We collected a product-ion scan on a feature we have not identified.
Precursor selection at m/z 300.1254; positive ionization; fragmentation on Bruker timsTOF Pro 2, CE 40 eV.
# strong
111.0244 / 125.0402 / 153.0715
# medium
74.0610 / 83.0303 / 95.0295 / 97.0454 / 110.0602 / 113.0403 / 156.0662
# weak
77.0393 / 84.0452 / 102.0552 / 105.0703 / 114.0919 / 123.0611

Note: [M+H]+ assumed; M = 300.1254 - 1.0073 = 299.1181 Da.
28 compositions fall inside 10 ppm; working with C14H18FNO5 (+4.1 ppm; RDBE 6).
Top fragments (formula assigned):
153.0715 C9H10FO+, loss of C5H9NO4
125.0402 C7H6FO+, loss of C7H13NO4
113.0403 C6H6FO+, loss of C8H13NO4
111.0244 C6H4FO+, loss of C8H15NO4
110.0602 C6H8NO+, loss of C8H11FO4
97.0454 C6H6F+, loss of C8H13NO5
83.0303 C5H4F+, loss of C9H15NO5
These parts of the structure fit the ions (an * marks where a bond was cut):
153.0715 *C(CC)Oc1ccccc1F
125.0402 *C(*)Oc1ccccc1F
113.0403 *Oc1ccccc1F
111.0244 *Oc1ccccc1F
Everything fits (2S,3R)-2-[2-(2-fluorophenoxy)butanamido]-3-hydroxybutanoic acid, C14H18FNO5, SMILES CCC(Oc1ccccc1F)C(=O)NC(C(=O)O)C(C)O.
